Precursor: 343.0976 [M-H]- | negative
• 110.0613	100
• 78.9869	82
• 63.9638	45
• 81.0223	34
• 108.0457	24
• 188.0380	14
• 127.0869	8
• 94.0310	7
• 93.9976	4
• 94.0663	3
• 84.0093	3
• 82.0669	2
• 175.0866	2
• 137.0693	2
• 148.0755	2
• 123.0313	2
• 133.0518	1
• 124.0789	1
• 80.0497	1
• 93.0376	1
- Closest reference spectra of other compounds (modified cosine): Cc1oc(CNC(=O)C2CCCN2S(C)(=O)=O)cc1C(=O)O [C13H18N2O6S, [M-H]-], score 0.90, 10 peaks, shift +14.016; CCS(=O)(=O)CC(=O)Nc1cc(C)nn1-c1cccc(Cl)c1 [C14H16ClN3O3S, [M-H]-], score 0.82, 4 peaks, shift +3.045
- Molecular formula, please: C14H20N2O6S
- Parent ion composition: C14H19N2O6S-
- Proposed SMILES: Cc1oc(CNC(=O)C2CCCCN2S(C)(=O)=O)cc1C(=O)O
- Instrument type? Bruker timsTOF Pro 2
- Energy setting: 60 eV
- CCS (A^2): 182.6
